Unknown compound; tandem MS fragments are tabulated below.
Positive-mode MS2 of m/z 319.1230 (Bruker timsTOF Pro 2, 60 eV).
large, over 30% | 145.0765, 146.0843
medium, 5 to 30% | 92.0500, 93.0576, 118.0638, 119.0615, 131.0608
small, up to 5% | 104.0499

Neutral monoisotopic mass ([M+H]+): 319.1230 - 1.0073 = 318.1157 Da
Formula: C15H18N4O2S, +2.1 ppm, RDBE 9 (one of 59 candidates at 10 ppm).
Fragment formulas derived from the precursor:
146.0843 C9H10N2+, loss of C6H9N2O2S
145.0765 C9H9N2+, loss of C6H10N2O2S
131.0608 C8H7N2+, loss of C7H12N2O2S
119.0615 C7H7N2+, loss of C8H12N2O2S
Annotated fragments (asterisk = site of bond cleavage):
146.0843 *Cc1cn2cccc(C)c2n1
145.0765 *Cc1cn2cccc(C)c2n1
131.0608 *c1cn2cccc(C)c2n1
119.0615 *c1cn2cccc(*)c2n1
What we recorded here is 3-[({8-methylimidazo[1,2-a]pyridin-2-yl}methanesulfinyl)methyl]-5-(propan-2-yl)-1,2,4-oxadiazole, with formula C15H18N4O2S and SMILES Cc1cccn2cc(CS(=O)Cc3noc(C(C)C)n3)nc12.
